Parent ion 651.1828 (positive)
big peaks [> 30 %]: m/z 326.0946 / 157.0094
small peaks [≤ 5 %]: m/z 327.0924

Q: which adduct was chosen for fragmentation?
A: [2M+H]+
Q: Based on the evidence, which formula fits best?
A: C14H13F2N3O4
Q: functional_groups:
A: amide, phenol, benzene ring, piperidine, aryl fluoride
Q: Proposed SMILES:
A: O=C(c1ccc(F)c(O)c1F)N1CCC(c2n[nH]c(=O)o2)CC1
Q: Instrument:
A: Bruker timsTOF Pro 2
Q: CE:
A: 40 eV
Q: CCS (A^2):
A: 226.7
